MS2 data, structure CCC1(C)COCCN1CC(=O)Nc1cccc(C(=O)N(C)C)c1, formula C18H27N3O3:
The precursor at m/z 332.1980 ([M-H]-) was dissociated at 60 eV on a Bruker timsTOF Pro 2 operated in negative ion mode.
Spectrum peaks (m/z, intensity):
92.0513 ... 0.16 "C6H6N-"; 105.0580 ... 0.04; 131.0404 ... 0.05; 133.0777 ... 0.03 "C8H9N2-"; 135.0920 ... 0.02 "C8H11N2-"; 160.0404 ... 0.02 "C9H6NO2-"; 163.0875 ... 1.00 "C9H11N2O-"; 203.0825 ... 0.95 "C11H11N2O2-"
